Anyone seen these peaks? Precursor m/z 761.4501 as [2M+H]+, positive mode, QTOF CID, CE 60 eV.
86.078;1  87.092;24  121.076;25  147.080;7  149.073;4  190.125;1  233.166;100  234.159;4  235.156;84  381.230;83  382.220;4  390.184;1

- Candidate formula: C22H28N4O2
- List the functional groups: amide; benzene ring; piperazine; pyrazole
- Structural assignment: O=C(CCCc1ccccc1)N1CCN(C(=O)C2CCc3cn[nH]c3C2)CC1
